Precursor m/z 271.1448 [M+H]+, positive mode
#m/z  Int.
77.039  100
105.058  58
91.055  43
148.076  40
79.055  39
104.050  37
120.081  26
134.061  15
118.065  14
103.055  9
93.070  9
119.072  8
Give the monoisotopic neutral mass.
270.1368
What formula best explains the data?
C16H18N2O2
Which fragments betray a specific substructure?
77.039 = phenyl
How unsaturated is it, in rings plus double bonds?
9
Which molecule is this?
4-(dimethylamino)-N-(4-methoxyphenyl)benzamide
Structural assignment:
COc1ccc(NC(=O)c2ccc(N(C)C)cc2)cc1
Instrument:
Bruker timsTOF Pro 2
Which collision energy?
60 eV
Collision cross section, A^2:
165.1
